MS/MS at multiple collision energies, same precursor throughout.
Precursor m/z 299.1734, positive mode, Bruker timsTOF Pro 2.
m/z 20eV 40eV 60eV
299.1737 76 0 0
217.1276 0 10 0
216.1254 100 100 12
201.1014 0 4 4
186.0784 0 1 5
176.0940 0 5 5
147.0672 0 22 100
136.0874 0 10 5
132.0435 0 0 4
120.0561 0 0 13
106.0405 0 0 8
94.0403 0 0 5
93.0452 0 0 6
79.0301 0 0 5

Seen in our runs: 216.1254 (C11H14N5+) tops the low-energy scan, 147.0672 (C7H7N4+) tops the high-energy scan.
Adduct	[M+H]+
Fragments	216.1254 C11H14N5+, 147.0672 C7H7N4+, 136.0874 C7H10N3+, 120.0561 C6H6N3+
Formula	C14H18N8
Smiles	Cc1nc(N2CCCC2c2nncn2C)c2cnn(C)c2n1
Name	3-(1-{1,6-dimethyl-1H-pyrazolo[3,4-d]pyrimidin-4-yl}pyrrolidin-2-yl)-4-methyl-4H-1,2,4-triazole
